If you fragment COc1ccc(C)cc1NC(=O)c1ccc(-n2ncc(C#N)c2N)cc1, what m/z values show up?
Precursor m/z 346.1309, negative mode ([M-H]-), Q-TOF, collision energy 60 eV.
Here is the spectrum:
BEGIN PEAKS
{90.0096, 100} C4N3-
{148.0403, 26} C8H6NO2-
{182.0596, 22}
{116.0377, 13}
{117.0455, 5}
{180.0439, 5}
{155.0481, 3}
{181.0513, 3} C10H5N4-
{64.0066, 2} C3N2-
END PEAKS
CCS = 192.7
